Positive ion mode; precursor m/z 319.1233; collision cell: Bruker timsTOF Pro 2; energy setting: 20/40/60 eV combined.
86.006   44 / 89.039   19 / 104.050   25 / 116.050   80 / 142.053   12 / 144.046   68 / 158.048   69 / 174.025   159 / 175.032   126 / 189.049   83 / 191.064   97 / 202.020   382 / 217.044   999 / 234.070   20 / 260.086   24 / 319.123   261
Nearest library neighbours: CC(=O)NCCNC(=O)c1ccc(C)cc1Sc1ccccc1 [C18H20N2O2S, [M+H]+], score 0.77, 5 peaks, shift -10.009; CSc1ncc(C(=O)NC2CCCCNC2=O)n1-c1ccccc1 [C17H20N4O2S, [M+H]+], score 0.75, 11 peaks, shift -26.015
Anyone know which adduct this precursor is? [M+H]+
What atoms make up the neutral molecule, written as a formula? C15H18N4O2S
Note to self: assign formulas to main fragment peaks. 217.044 C11H9N2OS+, 202.020 C10H6N2OS+, 191.064 C10H11N2S+, 189.049 C10H9N2S+, 175.032 C9H7N2S+, 174.025 C9H6N2S+
Annotated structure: CSc1ncc(C(=O)NCCNC(C)=O)n1-c1ccccc1
Proper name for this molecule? N-(2-{[2-(methylsulfanyl)-1-phenyl-1H-imidazol-5-yl]formamido}ethyl)acetamide
